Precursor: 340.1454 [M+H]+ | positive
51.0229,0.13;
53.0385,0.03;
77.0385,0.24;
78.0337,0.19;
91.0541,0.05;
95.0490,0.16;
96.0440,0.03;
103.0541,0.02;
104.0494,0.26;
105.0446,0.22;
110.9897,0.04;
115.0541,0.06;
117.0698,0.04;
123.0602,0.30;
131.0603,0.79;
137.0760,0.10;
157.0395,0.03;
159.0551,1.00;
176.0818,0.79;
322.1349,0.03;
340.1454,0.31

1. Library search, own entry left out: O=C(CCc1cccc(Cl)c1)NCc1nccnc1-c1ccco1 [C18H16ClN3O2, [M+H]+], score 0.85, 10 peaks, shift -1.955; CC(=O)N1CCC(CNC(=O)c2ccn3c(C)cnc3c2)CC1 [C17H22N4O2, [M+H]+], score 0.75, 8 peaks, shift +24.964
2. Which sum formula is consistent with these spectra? C19H18FN3O2
3. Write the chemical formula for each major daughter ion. 176.0818 C9H10N3O+, 159.0551 C9H7N2O+, 131.0603 C8H7N2+
4. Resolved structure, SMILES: Cc1cc(CCC(=O)NCc2nccnc2-c2ccoc2)ccc1F
5. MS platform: Orbitrap ID-X, MSn scans merged into one pseudo-MS2
6. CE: stepped or merged NCE 20/30/40/60
